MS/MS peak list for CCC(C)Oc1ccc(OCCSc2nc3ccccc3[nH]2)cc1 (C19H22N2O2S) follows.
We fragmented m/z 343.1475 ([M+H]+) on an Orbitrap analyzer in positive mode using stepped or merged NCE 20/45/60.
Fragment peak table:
343.1473 100
149.0167 32
109.0283 31
151.0323 21
177.0481 19
81.0698 17
150.0246 17
137.0596 12
